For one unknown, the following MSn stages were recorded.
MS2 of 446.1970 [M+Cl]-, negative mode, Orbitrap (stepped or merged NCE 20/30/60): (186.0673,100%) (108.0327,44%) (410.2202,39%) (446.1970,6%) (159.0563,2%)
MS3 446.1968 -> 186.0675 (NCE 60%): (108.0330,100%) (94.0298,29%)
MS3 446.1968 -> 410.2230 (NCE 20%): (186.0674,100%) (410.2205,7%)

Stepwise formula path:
C22H29ClN5O3- -(C12H21ClN2O2)-> C10H8N3O-
C22H29ClN5O3- -(ClH)-> C22H28N5O3-
Suggest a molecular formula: C22H29N5O3
Structure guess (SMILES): CCC(CC)C(=O)N1CCC(NC(=O)Nc2ccc(Oc3cccnc3)nc2)CC1
